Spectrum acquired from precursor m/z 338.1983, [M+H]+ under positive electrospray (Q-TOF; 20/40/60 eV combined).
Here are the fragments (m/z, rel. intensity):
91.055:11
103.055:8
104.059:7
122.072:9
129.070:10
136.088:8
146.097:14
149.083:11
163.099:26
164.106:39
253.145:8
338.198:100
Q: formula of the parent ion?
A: C19H24N5O+
Q: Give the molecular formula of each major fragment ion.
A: 163.099 C8H11N4+; 146.097 C10H12N+; 91.055 C7H7+
Q: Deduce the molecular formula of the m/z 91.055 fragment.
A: C7H7+
Q: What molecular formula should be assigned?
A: C19H23N5O
Q: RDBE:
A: 11
Q: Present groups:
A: amide, tertiary amine, benzene ring
Q: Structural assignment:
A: O=C(NC1CC1)C(c1ccccc1)N1CCn2c(nnc2C2CC2)C1
Q: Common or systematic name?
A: N-cyclopropyl-2-{3-cyclopropyl-5H,6H,7H,8H-[1,2,4]triazolo[4,3-a]pyrazin-7-yl}-2-phenylacetamide
